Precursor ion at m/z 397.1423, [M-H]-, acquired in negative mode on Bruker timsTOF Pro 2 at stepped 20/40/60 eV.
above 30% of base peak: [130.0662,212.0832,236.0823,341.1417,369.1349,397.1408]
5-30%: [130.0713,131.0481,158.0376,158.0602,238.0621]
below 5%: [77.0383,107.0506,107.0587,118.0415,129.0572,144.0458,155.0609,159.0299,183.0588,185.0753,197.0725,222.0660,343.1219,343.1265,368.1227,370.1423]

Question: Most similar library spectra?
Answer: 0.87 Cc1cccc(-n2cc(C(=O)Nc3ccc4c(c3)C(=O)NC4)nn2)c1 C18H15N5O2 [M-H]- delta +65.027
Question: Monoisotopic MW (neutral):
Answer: 398.1491
Question: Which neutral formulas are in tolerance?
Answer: C22H18N6O2 (+1.1 ppm), C17H21F3N6S (-1.2 ppm), C13H23F5N2O6 (+4.9 ppm), C9H22F4N8O3S (+6.0 ppm), C14H27FN4O4S2 (+9.5 ppm); 141 CHNOPSFCl formulas within 10 ppm
Question: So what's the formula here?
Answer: C22H18N6O2
Question: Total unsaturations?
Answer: 17
Question: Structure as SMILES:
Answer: c1c(C)cccc1-n1cc(C(=O)Nc2ccc(NC(=O)c3ccccc3)nc2)nn1
